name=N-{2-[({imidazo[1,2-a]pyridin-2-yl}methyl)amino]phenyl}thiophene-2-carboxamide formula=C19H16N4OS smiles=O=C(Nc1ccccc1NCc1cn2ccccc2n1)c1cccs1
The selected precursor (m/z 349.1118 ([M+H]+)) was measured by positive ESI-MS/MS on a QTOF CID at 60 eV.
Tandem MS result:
moz = [78.0342, 105.0456, 110.9908, 131.0614, 213.0484];
I = [21, 92, 12, 100, 2];
label = ["", "C6H5N2+", "C5H3OS+", "C8H7N2+", "C12H9N2S+"]
CCS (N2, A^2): 180.4
